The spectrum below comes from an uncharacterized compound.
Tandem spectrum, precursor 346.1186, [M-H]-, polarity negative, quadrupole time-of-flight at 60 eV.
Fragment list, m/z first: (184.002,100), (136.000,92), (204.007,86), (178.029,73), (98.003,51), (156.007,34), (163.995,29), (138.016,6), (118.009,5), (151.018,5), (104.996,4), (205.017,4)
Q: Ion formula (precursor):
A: C15H16F4N3O2-
Q: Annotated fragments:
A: 204.007 C8H2F4NO-; 184.002 C8HF3NO-; 178.029 C7H4F4N-
Q: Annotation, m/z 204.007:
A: C8H2F4NO-
Q: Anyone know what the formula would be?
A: C15H17F4N3O2
Q: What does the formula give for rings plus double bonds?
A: 7
Q: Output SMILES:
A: CN1CCCN(C(=O)C(=O)Nc2ccc(F)c(C(F)(F)F)c2)CC1
Q: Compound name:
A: N-[4-fluoro-3-(trifluoromethyl)phenyl]-2-(4-methyl-1,4-diazepan-1-yl)-2-oxoacetamide
